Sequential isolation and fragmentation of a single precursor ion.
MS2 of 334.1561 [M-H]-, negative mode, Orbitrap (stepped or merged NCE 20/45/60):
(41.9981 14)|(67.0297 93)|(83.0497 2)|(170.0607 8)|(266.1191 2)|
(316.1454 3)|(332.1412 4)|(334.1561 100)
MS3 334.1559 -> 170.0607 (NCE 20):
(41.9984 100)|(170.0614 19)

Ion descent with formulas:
C20H20N3O2- -(C9H12N2O)-> C11H8NO-
1. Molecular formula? C20H21N3O2
2. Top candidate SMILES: O=C(NC1CC(Cn2ccnc2)CC1O)c1ccc2ccccc2c1
